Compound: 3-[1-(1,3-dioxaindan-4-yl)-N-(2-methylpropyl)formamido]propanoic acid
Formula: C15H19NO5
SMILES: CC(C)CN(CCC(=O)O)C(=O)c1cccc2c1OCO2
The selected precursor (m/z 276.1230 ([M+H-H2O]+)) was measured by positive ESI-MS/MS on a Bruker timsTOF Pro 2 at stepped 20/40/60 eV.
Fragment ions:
121.0312 3, 135.0444 7, 149.0243 100, 155.0724 2, 234.1145 8
